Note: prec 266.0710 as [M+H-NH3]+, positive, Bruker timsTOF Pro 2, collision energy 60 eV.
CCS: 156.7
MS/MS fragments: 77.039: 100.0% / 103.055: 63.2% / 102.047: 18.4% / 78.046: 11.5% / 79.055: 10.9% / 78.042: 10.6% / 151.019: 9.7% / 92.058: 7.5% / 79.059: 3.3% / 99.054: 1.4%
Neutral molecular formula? C10H14N6O2S
Name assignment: 4-(1-aminoethyl)-N-(2-methyl-2H-1,2,3,4-tetrazol-5-yl)benzene-1-sulfonamide
In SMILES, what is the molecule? CC(N)c1ccc(S(=O)(=O)Nc2nnn(C)n2)cc1
